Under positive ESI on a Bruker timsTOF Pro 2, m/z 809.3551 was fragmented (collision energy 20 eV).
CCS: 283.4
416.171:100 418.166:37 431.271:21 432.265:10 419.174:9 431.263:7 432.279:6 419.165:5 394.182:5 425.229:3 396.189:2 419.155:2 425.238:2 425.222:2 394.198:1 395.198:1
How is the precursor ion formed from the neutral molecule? [2M+Na]+. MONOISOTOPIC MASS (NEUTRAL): 393.1819. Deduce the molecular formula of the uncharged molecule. C20H28ClN3O3. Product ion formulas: 416.171 C20H28ClN3NaO3+.
